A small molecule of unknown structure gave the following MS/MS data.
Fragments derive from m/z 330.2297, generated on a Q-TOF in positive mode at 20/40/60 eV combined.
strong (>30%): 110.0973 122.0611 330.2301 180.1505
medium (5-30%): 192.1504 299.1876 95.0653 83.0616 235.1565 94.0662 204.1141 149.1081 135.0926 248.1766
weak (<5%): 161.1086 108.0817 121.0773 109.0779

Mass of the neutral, [M+H]+ basis: 330.2297 - 1.0073 = 329.2224 Da
Accurate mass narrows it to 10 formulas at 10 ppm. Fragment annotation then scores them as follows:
C15H28FN5O2 -0.8 ppm, 88%
C16H32N3O2P -2.4 ppm, 91%
C18H27N5O +2.6 ppm, 97%
Record: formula C18H27N5O; mass accuracy +2.6 ppm; RDBE 8; chosen by fragment support.
Identify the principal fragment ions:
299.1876 C17H23N4O+, loss of methylamine (CH5N)
235.1565 C12H19N4O+, loss of C6H9N
192.1504 C11H18N3+, loss of C7H10N2O
180.1505 C10H18N3+, loss of C8H10N2O
122.0611 C7H8NO+, loss of C11H20N4
110.0973 C7H12N+, loss of C11H16N4O
83.0616 C4H7N2+, loss of C14H21N3O
Candidate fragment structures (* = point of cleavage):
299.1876 *CCCC(CNC(=O)c1ccc(C)n1C)C(*)c1cncn1C
235.1565 *C(=O)NCC1CCCN(C)C1c1cncn1C
192.1504 *CC1CCCN(C)C1c1cncn1C
180.1505 *C1CCCN(C)C1c1cncn1C
This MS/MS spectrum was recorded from Cc1ccc(C(=O)NCC2CCCN(C)C2c2cncn2C)n1C, which has the formula C18H27N5O.
